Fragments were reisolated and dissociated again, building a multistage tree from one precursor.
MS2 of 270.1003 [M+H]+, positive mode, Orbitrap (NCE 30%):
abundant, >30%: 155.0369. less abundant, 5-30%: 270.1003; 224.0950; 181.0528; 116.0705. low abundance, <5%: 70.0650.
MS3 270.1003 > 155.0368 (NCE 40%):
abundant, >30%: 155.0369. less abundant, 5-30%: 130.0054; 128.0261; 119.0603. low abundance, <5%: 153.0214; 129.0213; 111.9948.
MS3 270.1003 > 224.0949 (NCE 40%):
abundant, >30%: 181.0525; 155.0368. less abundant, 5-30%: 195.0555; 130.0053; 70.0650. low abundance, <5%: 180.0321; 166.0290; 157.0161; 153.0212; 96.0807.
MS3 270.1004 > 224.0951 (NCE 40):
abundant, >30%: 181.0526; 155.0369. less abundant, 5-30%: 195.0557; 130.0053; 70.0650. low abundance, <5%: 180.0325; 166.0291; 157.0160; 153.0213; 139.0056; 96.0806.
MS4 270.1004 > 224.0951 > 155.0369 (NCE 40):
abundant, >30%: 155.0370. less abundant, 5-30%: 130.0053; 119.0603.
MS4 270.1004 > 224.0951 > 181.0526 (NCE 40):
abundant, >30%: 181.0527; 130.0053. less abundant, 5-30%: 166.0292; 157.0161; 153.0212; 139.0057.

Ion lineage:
C12H17ClN3O2+ -(C5H9NO2)-> C7H8ClN2+
C12H17ClN3O2+ -(CH2O2)-> C11H15ClN3+ -(C4H7N)-> C7H8ClN2+
C12H17ClN3O2+ -(CH2O2)-> C11H15ClN3+ -(C2H5N)-> C9H10ClN2+
FORMULA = C12H16ClN3O2
SMILES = CC(C(=O)O)N1CCN(c2ccc(Cl)cn2)CC1
